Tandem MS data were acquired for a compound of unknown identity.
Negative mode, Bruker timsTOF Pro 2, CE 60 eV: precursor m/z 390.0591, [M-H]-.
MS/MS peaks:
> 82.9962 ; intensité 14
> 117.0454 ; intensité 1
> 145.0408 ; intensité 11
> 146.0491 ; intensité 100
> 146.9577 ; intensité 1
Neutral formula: C17H17N3O4S2
Best-matching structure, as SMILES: Cc1cc(-c2noc(C3CCCN3S(=O)(=O)c3cccs3)n2)ccc1O
